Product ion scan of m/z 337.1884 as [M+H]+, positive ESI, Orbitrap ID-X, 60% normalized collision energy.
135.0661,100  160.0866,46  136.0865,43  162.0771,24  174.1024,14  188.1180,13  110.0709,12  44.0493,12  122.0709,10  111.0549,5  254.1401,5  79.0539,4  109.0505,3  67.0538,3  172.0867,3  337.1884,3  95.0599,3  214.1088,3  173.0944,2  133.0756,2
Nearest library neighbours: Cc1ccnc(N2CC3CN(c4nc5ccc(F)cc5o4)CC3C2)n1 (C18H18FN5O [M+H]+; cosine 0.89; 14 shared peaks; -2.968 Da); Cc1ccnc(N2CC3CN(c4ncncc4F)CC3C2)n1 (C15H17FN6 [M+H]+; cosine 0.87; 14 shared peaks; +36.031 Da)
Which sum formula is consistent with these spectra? C17H20N8
Translate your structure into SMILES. Cc1ccnc(N2CC3CN(c4cc(C)nc5ncnn45)CC3C2)n1
